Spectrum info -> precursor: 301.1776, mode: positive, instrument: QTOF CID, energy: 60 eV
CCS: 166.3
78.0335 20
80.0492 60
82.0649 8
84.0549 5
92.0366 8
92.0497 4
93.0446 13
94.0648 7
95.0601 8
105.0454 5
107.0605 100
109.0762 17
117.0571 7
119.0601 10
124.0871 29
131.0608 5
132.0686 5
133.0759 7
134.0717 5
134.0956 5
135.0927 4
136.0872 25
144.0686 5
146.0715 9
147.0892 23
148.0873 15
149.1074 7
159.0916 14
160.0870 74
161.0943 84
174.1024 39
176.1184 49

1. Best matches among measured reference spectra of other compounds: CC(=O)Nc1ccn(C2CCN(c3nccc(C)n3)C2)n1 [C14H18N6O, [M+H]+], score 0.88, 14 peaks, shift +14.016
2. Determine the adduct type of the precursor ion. [M+H]+
3. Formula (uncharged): C15H20N6O
4. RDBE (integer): 9
5. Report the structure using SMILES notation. CC(=O)Nc1ccn(C2CCN(c3ncc(C)c(C)n3)C2)n1
